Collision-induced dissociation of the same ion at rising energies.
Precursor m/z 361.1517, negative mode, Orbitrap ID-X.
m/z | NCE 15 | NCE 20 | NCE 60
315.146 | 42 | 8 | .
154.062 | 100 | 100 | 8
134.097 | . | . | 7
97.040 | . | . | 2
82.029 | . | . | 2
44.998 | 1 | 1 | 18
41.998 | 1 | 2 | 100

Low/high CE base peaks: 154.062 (C6H8N3O2-) / 41.998 (CNO-).
{"adduct": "[M+HCOO]-", "formula": "C16H20N4O3", "smiles": "c1(=O)[nH]c(=O)n(C)cc1CNC(=O)Nc1ccc(CC)c(C)c1"}
